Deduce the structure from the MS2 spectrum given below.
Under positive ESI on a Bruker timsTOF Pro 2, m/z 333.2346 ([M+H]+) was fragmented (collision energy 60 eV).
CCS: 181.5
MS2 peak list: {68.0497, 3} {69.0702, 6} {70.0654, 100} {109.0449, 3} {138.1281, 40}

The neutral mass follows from [M+H]+ as 333.2346 - 1.0073 = 332.2273 Da.
Formula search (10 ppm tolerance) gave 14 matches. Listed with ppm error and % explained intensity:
C20H29FN2O +2.8 ppm, 100%
C23H28N2 +6.2 ppm, 98%
C13H26F2N8 +7.4 ppm, 100%
C15H32N4O2S +8.2 ppm, 100%
The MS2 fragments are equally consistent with C20H29FN2O and with C13H26F2N8; C20H29FN2O is the formula (+2.8 ppm, RDBE 7).
Given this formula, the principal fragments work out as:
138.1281 C9H16N+, loss of C11H14FNO
109.0449 C7H6F+, loss of C13H24N2O; fluorobenzyl
70.0654 C4H8N+, loss of C16H22FNO; pyrrolinium (proline/pyrrolidine immonium)
69.0702 C5H9+, loss of C15H21FN2O
68.0497 C4H6N+, loss of C16H24FNO
Annotated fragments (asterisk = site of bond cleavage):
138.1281 *C1CCCN1C1CCCC1
69.0702 *C1CCCC1
68.0497 *C1CCCN1*
Result: 1-cyclopentyl-N-[2-(3-fluorophenyl)-2-methylpropyl]pyrrolidine-2-carboxamide | C20H29FN2O | CC(C)(CNC(=O)C1CCCN1C1CCCC1)c1cccc(F)c1
